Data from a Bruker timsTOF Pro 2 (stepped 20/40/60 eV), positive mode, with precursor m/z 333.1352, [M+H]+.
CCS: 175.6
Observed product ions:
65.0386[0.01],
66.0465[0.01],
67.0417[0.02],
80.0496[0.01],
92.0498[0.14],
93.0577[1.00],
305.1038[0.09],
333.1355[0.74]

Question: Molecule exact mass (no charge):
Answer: 332.1273
Question: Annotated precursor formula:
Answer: C19H17N4O2+
Question: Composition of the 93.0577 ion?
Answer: C6H7N+
Question: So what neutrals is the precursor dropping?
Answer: C2H4 (ethylene) to 305.1038
Question: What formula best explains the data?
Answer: C19H16N4O2
Question: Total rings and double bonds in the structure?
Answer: 14
Question: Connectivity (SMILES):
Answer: N#CC1(c2nc(-c3cccc(OCc4cccnc4)c3)no2)CCC1
